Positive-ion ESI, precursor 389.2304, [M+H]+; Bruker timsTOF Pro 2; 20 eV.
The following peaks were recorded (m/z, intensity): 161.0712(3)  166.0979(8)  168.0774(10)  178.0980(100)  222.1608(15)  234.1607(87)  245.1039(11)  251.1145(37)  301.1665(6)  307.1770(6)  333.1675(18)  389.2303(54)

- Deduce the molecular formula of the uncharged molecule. C19H28N6O3
- Deduced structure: Cn1cc(C2C(CNc3cc(=O)n(C)c(=O)n3C)CC(=O)N2C(C)(C)C)cn1
